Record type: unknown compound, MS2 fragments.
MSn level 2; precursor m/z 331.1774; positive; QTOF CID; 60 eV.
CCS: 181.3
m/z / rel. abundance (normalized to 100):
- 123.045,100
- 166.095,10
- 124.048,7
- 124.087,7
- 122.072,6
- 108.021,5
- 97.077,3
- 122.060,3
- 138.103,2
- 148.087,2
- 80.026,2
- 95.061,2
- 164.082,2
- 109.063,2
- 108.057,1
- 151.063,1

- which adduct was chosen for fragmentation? [M+H]+
- Exact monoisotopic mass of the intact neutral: 330.1692
- Formula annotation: C17H22N4O3
- rdbe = 9
- Putative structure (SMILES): CCc1ccc(C(=O)N2CCOC(c3ccnc(N(C)C)n3)C2)o1
